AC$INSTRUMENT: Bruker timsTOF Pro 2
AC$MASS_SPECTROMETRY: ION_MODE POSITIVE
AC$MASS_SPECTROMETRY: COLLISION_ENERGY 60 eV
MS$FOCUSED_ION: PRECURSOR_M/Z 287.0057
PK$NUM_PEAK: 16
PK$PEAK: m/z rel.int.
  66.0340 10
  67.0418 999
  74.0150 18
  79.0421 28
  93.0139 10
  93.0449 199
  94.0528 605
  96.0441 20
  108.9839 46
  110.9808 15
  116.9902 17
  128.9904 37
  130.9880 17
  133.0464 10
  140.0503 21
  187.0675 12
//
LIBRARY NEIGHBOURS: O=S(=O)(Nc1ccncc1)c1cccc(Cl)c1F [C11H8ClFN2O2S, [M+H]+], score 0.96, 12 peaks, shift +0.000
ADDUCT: [M+H]+
NEUTRAL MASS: 285.9979
FORMULA: C11H8ClFN2O2S
PRECURSOR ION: C11H9ClFN2O2S+
SMILES: c1(F)cccc(Cl)c1S(=O)(=O)Nc1ccncc1
